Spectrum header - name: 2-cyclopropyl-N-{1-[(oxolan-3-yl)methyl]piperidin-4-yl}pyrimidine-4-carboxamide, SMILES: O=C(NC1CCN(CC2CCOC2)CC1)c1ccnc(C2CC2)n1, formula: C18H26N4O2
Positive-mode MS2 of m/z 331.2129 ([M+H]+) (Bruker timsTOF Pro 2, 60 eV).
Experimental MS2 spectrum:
82.0670: 0.05
83.0502: 0.08
96.0816: 0.21
98.0977: 1.00
106.0757: 0.09
119.0608: 0.54
119.0708: 0.10
121.0659: 0.08
121.0770: 0.06
125.0725: 0.07
139.0856: 0.06
139.0996: 0.08
Ion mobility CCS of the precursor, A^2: 187.5
